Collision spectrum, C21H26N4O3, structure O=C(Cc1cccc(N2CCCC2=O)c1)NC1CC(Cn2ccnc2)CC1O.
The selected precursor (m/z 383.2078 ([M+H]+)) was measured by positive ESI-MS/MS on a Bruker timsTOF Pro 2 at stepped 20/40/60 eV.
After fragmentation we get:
tall [above 30% of base peak]: 383.2083 [C21H27N4O3+]; 174.0920 [C11H12NO+]; 96.0810 [C6H10N+]
medium [5-30%]: 202.0869 [C12H12NO2+]; 201.1034 [C12H13N2O+]; 146.0961 [C10H12N+]; 69.0448 [C3H5N2+]; 114.0916 [C6H12NO+]
CCS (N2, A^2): 188.9
